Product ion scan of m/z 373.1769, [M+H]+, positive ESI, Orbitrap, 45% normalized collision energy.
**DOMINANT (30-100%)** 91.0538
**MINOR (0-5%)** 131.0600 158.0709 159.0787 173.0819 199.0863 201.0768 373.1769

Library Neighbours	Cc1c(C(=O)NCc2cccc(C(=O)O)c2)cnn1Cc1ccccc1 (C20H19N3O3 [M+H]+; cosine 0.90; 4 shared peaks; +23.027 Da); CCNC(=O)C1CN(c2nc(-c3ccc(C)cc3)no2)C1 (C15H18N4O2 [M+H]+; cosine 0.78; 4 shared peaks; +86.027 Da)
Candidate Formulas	C21H28N2S2 (+0.6 ppm), C21H20N6O (-0.6 ppm), C18H21FN6O2 (-3.7 ppm), C20H33ClS2 (-4.3 ppm); 39 CHNOPSFCl formulas within 5 ppm
Formula	C21H20N6O
Precursor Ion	C21H21N6O+
Fragments	201.0768 C10H9N4O+; 199.0863 C12H11N2O+; 158.0709 C9H8N3+; 91.0538 C7H7+
Diagnostic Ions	91.0538 = benzyl/tropylium
Smiles	Cc1c(C(=O)NCc2ccc(-n3ccnc3)nc2)cnn1Cc1ccccc1
